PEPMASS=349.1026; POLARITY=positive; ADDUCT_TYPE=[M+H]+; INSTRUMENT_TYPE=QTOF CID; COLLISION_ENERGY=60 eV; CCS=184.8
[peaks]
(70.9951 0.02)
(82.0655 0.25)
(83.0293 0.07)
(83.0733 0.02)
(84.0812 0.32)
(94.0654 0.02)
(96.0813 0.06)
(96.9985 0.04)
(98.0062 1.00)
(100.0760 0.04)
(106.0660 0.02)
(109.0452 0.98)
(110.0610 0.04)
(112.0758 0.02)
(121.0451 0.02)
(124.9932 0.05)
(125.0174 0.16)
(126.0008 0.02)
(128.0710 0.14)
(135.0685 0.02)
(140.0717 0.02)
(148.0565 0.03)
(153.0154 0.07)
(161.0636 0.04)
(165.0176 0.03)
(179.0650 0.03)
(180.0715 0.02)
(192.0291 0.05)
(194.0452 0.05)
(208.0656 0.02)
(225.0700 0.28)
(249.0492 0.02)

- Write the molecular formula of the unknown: C17H17FN2O3S
- Annotated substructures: carboxylic acid, amide, benzene ring, pyrrolidine, thiazole, aryl fluoride
- SMILES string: CC1(C(=O)O)CCN(C(=O)c2cnc(Cc3ccc(F)cc3)s2)C1
